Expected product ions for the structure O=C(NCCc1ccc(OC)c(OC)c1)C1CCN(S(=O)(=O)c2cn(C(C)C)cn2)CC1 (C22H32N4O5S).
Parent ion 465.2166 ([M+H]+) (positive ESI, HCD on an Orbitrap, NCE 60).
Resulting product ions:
over 30% at m/z 202.064 [C7H12N3O2S+], 191.048 [C6H11N2O3S+].
5 to 30% at m/z 256.111 [C11H18N3O2S+], 165.091 [C10H13O2+], 160.017 [C4H6N3O2S+], 157.043 [C6H9N2OS+], 141.048, 82.065 [C5H8N+].
